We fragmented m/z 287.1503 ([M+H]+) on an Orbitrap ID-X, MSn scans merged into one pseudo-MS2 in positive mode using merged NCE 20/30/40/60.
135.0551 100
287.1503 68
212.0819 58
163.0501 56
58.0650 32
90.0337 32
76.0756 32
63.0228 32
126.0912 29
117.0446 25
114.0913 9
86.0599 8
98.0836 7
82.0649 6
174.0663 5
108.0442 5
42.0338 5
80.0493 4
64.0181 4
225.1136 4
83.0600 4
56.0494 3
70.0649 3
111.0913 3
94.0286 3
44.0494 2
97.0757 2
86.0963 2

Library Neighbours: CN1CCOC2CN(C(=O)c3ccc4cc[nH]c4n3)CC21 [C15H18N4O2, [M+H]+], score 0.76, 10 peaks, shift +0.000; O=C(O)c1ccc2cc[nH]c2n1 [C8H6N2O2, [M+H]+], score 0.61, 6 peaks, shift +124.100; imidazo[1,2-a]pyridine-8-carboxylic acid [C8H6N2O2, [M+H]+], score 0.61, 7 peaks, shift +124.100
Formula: C15H18N4O2
Precursor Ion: C15H19N4O2+
Fragments: 212.0819 C12H10N3O+; 135.0551 C7H7N2O+; 126.0912 C7H12NO+; 117.0446 C7H5N2+; 90.0337 C6H4N+; 76.0756 C3H10NO+; 63.0228 C5H3+; 58.0650 C3H8N+
Rdbe: 9
Smiles: Cc1nc(C(=O)N2CC3OCCN(C)C3C2)ccc1C#N
